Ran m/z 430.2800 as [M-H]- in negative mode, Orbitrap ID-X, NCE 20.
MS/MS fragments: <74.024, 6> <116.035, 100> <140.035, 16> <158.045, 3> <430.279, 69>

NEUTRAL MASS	431.2883
FORMULA	C22H41NO7
PRECURSOR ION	C22H40NO7-
FRAGMENTS	140.035 C6H6NO3-; 116.035 C4H6NO3-; 74.024 C2H4NO2-
DIAGNOSTIC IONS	74.024 = glycinate
CLASS	Sphingolipids / Ceramides
NAME	Sphingofungin D
SMILES	CCCCCCC(O)CCCCCCC=CC(O)C(O)C(O)C(NC(C)=O)C(=O)O
